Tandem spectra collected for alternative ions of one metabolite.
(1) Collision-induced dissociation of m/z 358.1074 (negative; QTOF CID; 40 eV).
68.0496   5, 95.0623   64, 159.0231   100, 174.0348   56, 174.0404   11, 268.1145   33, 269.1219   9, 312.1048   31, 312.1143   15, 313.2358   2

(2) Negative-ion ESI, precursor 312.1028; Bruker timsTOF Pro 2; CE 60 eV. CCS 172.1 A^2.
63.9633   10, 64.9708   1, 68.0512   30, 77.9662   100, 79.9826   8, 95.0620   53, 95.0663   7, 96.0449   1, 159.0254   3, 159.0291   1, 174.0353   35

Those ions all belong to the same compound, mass 313.1092 from 358.1074 as [M+HCOO]-; 313.1101 from 312.1028 as [M-H]-.
Which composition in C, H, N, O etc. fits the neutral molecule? C13H19N3O4S. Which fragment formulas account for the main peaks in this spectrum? from the [M+HCOO]- precursor, 312.1048 C13H18N3O4S-; 269.1219 C12H19N3O2S-; 268.1145 C12H18N3O2S-; 159.0231 C5H7N2O2S-; 95.0623 C5H7N2-. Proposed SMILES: Cc1cnn(C)c1S(=O)(=O)N1CCC2(CC1)CC2C(=O)O.
